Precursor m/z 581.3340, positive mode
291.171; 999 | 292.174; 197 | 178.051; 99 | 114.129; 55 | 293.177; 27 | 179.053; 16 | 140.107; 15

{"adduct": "[2M+H]+", "neutral_mass": "290.1630", "formula": "C16H22N2O3", "precursor_ion": "C32H45N4O6+", "smiles": "C1CCCCN(C(=O)c2cc(NC(C)=O)ccc2O)CC1", "instrument": "Bruker timsTOF Pro 2", "collision_energy": "stepped 20/40/60 eV", "ccs": "237.3"}
